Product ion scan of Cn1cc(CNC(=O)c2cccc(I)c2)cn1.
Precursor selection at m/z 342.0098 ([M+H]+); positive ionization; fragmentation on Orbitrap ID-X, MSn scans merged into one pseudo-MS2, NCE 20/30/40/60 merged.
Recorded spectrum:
42.0338, 28
54.0338, 16
68.0494, 3
76.0306, 9
83.0601, 20
94.0412, 2
95.0602, 100
220.9463, 2
230.9305, 10
230.9413, 2
342.0095, 46
